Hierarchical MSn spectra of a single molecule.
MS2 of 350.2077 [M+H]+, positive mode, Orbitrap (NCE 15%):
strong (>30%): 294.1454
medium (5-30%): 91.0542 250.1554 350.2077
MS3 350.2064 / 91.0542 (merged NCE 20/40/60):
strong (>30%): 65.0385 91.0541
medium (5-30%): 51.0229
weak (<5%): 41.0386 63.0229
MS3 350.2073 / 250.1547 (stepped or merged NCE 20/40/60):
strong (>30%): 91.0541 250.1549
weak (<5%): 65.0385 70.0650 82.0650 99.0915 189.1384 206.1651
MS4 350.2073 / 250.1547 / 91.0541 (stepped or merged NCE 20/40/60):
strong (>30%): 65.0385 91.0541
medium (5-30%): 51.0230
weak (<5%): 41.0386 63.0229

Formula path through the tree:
C18H28N3O4+, minus C11H21N3O4 gives C7H7+
C18H28N3O4+, minus C5H8O2 gives C13H20N3O2+, minus C6H13N3O2 gives C7H7+
Formula	C18H27N3O4
Smiles	CC(C)(C)OC(=O)N1CCC(NC(=O)OCc2ccccc2)C(N)C1
